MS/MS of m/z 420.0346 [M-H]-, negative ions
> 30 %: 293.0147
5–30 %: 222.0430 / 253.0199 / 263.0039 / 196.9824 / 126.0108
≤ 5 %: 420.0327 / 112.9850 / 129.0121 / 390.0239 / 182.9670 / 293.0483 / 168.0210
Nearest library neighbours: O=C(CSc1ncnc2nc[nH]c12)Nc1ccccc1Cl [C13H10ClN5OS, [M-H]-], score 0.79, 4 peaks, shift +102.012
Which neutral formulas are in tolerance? C19H17Cl2N3O2S (+0.1 ppm), C11H20ClF4NO5S2 (+2.7 ppm), C17H12F5NO4S (+2.7 ppm); 138 CHNOPSFCl formulas within 5 ppm
Suggest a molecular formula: C19H17Cl2N3O2S
SMILES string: O=C(CSc1ncc(CO)n1Cc1ccc(Cl)cc1)Nc1cccc(Cl)c1
Instrument: Orbitrap ID-X
CE: NCE 20%
